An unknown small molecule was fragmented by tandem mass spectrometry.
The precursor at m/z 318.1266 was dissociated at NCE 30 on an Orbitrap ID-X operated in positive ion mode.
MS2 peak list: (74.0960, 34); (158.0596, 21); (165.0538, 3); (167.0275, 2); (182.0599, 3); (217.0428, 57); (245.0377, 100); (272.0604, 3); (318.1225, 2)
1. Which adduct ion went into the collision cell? [M+H]+
2. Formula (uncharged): C16H19N3O2S
3. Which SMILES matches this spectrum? CCN(CC)C(=O)CSc1nc(=O)cc(-c2ccccc2)[nH]1
